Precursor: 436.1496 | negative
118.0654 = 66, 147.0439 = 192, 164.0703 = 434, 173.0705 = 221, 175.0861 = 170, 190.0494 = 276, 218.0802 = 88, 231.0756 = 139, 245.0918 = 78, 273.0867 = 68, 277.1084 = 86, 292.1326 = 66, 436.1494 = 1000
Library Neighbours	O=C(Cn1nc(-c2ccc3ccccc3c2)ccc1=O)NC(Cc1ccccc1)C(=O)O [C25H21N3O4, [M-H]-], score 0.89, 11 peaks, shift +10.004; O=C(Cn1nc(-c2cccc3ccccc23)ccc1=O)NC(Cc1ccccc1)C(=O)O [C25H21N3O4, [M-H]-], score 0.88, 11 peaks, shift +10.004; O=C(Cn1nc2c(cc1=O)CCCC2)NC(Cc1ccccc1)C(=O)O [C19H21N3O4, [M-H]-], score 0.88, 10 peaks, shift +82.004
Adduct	[M-H]-
Formula	C23H23N3O6
Fragments	190.0494 C10H8NO3-, 173.0705 C10H9N2O-, 164.0703 C9H10NO2-
Smiles	c1cccc(CC(NC(=O)Cn2nc(-c3ccc(OC)c(OC)c3)ccc2=O)C(=O)O)c1
Instrument	Orbitrap ID-X
Collision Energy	NCE 20
